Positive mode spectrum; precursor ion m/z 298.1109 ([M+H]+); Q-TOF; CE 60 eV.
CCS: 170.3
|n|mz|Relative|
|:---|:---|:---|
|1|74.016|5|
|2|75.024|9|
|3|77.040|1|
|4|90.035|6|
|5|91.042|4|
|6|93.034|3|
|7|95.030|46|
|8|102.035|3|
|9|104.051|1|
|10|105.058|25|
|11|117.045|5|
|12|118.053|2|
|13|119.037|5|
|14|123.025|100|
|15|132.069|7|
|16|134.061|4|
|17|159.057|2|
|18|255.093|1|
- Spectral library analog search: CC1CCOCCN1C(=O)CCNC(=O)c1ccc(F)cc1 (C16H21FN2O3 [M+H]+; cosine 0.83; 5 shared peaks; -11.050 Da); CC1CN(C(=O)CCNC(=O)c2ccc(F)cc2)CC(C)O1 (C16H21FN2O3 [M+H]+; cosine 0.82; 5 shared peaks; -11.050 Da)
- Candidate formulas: C7H14ClF2N9 (+2.5 ppm), C15H12FN5O (+3.5 ppm), C9H14F3N5O3 (-4.2 ppm), C18H11N5 (+7.3 ppm); 32 CHNOPSFCl formulas within 10 ppm
- Write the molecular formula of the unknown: C15H12FN5O
- Formula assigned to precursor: C15H13FN5O+
- Which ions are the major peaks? 123.025 C7H4FO+, 95.030 C6H4F+
- In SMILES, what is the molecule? Cn1nnnc1-c1cccc(NC(=O)c2ccccc2F)c1
